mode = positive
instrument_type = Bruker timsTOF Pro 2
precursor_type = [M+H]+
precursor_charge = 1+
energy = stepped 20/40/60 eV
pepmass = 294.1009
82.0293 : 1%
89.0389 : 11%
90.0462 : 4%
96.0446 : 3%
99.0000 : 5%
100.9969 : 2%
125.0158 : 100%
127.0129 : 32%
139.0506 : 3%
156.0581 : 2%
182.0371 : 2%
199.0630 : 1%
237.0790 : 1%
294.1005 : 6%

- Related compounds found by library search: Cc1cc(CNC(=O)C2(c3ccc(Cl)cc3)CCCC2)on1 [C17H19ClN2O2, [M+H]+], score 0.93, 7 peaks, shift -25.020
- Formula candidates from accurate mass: C14H16ClN3O2 (+1.8 ppm), C11H20Cl2F3N (+3.9 ppm), C10H9F2N9 (-4.3 ppm), C8H16F4N3O2P (+6.8 ppm); 39 CHNOPSFCl formulas within 10 ppm
- Deduce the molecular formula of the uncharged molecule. C14H16ClN3O2
- List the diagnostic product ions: 125.0158 = chlorobenzyl
- Any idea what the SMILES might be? Cc1cc(CNC(=O)N(C)Cc2cccc(Cl)c2)on1
